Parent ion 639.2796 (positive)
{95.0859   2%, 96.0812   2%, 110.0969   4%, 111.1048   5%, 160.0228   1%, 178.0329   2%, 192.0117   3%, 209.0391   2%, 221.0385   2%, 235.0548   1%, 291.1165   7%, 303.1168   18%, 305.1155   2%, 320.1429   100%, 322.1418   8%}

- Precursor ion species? [2M+H]+
- Assigned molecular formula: C16H21N3O2S
- Resolved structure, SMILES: CC1CCCN(S(=O)(=O)c2cccc3cccnc23)C1CN
- Which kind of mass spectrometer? Bruker timsTOF Pro 2
- CE: 20/40/60 eV combined
- CCS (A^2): 246.0
